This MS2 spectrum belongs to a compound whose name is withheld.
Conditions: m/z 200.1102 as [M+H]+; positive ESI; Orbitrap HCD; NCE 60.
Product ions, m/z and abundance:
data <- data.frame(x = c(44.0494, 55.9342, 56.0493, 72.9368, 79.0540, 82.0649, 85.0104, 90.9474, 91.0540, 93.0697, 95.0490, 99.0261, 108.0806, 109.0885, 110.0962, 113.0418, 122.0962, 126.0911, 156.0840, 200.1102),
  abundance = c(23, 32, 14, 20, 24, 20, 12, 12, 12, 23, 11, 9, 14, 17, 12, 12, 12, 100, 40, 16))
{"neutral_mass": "199.1031", "precursor_ion": "C10H18NOS+", "fragments": "156.0840 C8H14NS+, 126.0911 C7H12NO+, 109.0885 C7H11N+, 108.0806 C7H10N+, 93.0697 C7H9+, 82.0649 C5H8N+, 79.0540 C6H7+, 44.0494 C2H6N+", "formula": "C10H17NOS", "rdbe": "3", "class": "Organoheterocyclic compounds > Azaspirodecane derivatives", "groups": "tertiary amine; thioether; piperidine", "smiles": "CC1OC2(CS1)CN1CCC2CC1", "name": "Cevimeline"}
